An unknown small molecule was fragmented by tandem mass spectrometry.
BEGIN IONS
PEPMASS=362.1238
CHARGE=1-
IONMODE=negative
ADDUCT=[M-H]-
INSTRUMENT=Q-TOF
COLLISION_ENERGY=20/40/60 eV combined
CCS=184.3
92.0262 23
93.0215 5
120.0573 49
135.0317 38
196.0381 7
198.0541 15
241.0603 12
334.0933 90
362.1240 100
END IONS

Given [M-H]-, one obtains M = 362.1238 + 1.0073 = 363.1311 Da.
Of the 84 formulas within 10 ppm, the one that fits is C17H16F3N5O (+1.1 ppm, RDBE 11).
Observed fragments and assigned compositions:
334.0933 C15H11F3N5O-, loss of ethylene (C2H4)
241.0603 C11H8F3N2O-, loss of C6H7N3
198.0541 C10H7F3N-, loss of C7H8N4O
196.0381 C10H5F3N-, loss of C7H10N4O
135.0317 C5H3N4O-, loss of C12H12F3N
Substructures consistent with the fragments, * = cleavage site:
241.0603 *NC(=O)c1cc2cc(C(F)(F)F)ccc2n1C
198.0541 *c1cc2cc(C(F)(F)F)ccc2n1C
196.0381 *c1cc2cc(C(F)(F)F)ccc2n1C
Matched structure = 1-methyl-N-[1-(4H-1,2,4-triazol-3-yl)cyclobutyl]-5-(trifluoromethyl)-1H-indole-2-carboxamide, C17H16F3N5O, Cn1c(C(=O)NC2(c3nnc[nH]3)CCC2)cc2cc(C(F)(F)F)ccc21
